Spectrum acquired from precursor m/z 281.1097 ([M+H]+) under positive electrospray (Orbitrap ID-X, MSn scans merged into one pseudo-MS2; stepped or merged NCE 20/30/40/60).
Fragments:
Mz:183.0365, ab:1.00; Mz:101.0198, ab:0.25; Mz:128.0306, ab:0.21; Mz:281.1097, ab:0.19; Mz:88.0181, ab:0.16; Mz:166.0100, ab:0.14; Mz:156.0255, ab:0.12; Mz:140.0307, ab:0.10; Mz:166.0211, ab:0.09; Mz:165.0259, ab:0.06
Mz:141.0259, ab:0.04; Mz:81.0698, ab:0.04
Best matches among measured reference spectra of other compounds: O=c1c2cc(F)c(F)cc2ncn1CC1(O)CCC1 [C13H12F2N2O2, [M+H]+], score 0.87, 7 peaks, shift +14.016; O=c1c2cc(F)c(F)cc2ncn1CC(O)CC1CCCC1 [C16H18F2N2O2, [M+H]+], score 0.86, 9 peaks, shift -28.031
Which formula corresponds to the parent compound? C14H14F2N2O2
Rings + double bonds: 8
